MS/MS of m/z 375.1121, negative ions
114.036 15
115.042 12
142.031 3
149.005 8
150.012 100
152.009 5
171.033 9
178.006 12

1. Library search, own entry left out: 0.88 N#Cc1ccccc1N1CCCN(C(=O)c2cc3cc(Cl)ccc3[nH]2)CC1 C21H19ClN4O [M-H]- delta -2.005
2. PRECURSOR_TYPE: [M-H]-
3. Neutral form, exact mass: 376.1190
4. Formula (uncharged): C19H21ClN2O4
5. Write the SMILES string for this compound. O=C(OCC(=O)N1CCOC2CCCCC21)c1cc2cc(Cl)ccc2[nH]1
6. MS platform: Bruker timsTOF Pro 2
7. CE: 60 eV
8. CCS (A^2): 188.6
